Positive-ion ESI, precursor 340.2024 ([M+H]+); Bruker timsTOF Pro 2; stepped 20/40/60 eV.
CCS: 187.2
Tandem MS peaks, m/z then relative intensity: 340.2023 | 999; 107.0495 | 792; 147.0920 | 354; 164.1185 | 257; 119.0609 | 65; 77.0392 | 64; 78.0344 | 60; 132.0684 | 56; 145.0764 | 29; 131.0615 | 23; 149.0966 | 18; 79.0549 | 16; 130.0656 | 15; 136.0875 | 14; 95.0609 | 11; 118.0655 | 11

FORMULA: C20H25N3O2
SMILES: CC(C)Oc1ccc(CC(=O)NC2CCN(c3ccccn3)C2)cc1
